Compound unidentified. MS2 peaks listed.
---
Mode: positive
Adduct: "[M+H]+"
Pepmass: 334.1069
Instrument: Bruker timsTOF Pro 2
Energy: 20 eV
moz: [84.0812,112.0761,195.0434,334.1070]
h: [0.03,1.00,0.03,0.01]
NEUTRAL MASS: 333.0993
PRECURSOR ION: C15H17ClN5O2+
DIAGNOSTIC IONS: 84.0812 = tetrahydropyridinium (piperidine type)
FORMULA: C15H16ClN5O2
GROUPS: amide; lactam; benzene ring; aryl chloride
SMILES: CN1C(=O)CCCC1C(=O)Nc1nc(-c2ccc(Cl)cc2)n[nH]1
